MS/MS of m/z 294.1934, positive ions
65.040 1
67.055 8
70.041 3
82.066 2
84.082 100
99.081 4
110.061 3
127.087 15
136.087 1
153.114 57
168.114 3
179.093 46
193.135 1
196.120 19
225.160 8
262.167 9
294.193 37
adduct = [M+H]+
candidate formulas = C12H28N3O3P (-2.4 ppm), C13H28ClN3O2 (-3.0 ppm), C14H23N5O2 (+3.2 ppm); 9 CHNOPSFCl formulas within 10 ppm
formula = C14H23N5O2
fragments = 196.120 C8H14N5O+; 179.093 C8H11N4O+; 153.114 C7H13N4+; 127.087 C6H11N2O+; 84.082 C5H10N+
name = N-(1-cyclopropyl-2-methoxyethyl)-3-(1H-1,2,4-triazol-1-yl)piperidine-1-carboxamide
smiles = COCC(NC(=O)N1CCCC(n2cncn2)C1)C1CC1
instrument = Bruker timsTOF Pro 2
collision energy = stepped 20/40/60 eV
ccs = 166.2
